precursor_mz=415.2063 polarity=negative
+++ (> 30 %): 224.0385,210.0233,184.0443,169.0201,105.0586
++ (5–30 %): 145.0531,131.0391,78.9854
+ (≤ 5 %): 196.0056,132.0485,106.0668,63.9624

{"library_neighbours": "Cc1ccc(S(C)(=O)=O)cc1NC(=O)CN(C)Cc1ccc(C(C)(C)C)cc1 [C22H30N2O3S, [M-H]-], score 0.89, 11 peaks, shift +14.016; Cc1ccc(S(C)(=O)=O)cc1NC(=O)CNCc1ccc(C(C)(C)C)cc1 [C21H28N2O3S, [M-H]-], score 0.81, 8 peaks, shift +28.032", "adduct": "[M-H]-", "candidate_formulas": "C23H32N2O3S (+0.5 ppm), C15H28N8O6 (+1.0 ppm), C20H36ClF3OS (+2.0 ppm), C18H30ClFN6O2 (+7.9 ppm), C16H33FN2O9 (-8.2 ppm); 106 CHNOPSFCl formulas within 10 ppm", "formula": "C23H32N2O3S", "precursor_ion": "C23H31N2O3S-", "groups": "amide, sulfone, secondary amine, benzene ring", "smiles": "Cc1ccc(S(C)(=O)=O)cc1NC(=O)CNC(c1ccc(C(C)C)cc1)C(C)C", "instrument": "Bruker timsTOF Pro 2", "collision_energy": "60 eV", "ccs": "213.8"}
